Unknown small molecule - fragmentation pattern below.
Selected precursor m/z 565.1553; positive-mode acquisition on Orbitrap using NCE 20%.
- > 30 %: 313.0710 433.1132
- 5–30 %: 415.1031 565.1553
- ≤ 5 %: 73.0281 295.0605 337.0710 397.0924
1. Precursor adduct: [M+H]+
2. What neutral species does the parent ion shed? C5H8O4 (an anhydropentose) to 433.1132
3. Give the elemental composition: C26H28O14
4. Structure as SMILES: c1(O)cc(O)c2c(=O)c(-c3ccc(O)cc3)coc2c1C1OC(CO)C(O)C(OC2OCC(O)C(O)C2O)C1O
